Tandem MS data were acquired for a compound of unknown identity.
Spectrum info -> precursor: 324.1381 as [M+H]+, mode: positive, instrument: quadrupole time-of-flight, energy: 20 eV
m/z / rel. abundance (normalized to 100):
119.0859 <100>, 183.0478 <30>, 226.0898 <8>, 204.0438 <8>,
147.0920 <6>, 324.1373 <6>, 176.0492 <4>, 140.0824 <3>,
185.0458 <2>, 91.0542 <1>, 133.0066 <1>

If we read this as [M+H]+, the neutral should be 324.1381 - 1.0073 = 323.1308 Da.
Of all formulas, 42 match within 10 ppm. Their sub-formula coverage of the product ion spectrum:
C13H15F2N7O +0.6 ppm, 100%
C15H21N3O3S +1.4 ppm, 98%
C16H14FN7 +4.2 ppm, 99%
NOTE: C15H21N3O3S and C13H15F2N7O tie on coverage -> reporting C15H21N3O3S (+1.4 ppm, RDBE 7)
Fragment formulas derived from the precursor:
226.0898 C11H16NO2S+, loss of C4H6N2O
204.0438 C6H10N3O3S+, loss of C9H12
183.0478 C9H11O2S+, loss of C6H11N3O
119.0859 C9H11+, loss of C6H11N3O3S
The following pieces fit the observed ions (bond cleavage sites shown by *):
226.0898 *CN(C)S(=O)(=O)c1c(C)cc(C)cc1C
204.0438 *S(=O)(=O)N(C)Cc1nc(CC)no1
183.0478 *S(=O)(=O)c1c(C)cc(C)cc1C
119.0859 *c1c(C)cc(C)cc1C
Compound: N-[(3-ethyl-1,2,4-oxadiazol-5-yl)methyl]-N,2,4,6-tetramethylbenzene-1-sulfonamide. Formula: C15H21N3O3S. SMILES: CCc1noc(CN(C)S(=O)(=O)c2c(C)cc(C)cc2C)n1.
